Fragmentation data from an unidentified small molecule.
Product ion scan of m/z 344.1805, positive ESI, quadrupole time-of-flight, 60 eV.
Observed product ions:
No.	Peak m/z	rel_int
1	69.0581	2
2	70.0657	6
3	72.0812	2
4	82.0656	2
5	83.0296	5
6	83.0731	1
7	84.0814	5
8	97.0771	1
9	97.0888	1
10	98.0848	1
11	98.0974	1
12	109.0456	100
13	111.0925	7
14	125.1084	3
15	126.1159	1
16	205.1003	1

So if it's [M+H]+, the molecule itself is 344.1805 - 1.0073 = 343.1732 Da.
Of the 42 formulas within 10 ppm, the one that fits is C16H26FN3O2S (+0.7 ppm, RDBE 5).
What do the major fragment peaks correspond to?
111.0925 C6H11N2+, loss of C10H16FNO2S
109.0456 C7H6F+, loss of C9H21N3O2S; fluorobenzyl
84.0814 C5H10N+, loss of C11H17FN2O2S
70.0657 C4H8N+, loss of C12H19FN2O2S
Record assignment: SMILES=CC1CN(CCN(C)Cc2ccc(F)cc2)CCN1S(C)(=O)=O; formula=C16H26FN3O2S
